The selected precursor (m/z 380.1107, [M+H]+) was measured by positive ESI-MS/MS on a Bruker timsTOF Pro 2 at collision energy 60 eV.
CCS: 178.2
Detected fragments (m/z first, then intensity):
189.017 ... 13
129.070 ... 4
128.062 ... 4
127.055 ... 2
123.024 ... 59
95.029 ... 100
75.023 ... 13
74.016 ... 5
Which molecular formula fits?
C19H16F3NO4
Putative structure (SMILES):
O=C(O)C1CN(C(=O)c2ccccc2OC(F)(F)F)CC1c1ccccc1
